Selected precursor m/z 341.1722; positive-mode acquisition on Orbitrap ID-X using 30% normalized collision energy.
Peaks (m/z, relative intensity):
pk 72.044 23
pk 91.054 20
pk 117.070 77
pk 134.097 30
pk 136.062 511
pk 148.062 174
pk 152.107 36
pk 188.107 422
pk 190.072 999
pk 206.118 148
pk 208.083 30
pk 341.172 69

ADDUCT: [M+H]+
NEUTRAL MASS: 340.1648
PRECURSOR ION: C17H21N6O2+
FRAGMENTS: 190.072 C8H8N5O+, 188.107 C12H14NO+, 136.062 C5H6N5+
DIAGNOSTIC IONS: 136.062 = protonated adenine
FORMULA: C17H20N6O2
RDBE: 11
CLASS: Organic acids and derivatives / Carboxylic acids and derivatives
GROUPS: amide; alcohol; aniline nitrogen; benzene ring; imidazole; pyrimidine
SMILES: O=C(CCNc1ncnc2nc[nH]c12)NC(CO)Cc1ccccc1
